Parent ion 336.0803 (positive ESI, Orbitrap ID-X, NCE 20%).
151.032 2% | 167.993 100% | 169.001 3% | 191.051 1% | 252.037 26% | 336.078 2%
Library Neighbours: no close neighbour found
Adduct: [M+H]+
Formula: C11H13N9S2
Smiles: Cn1nnnc1SCc1cccc(CSc2nnnn2C)n1
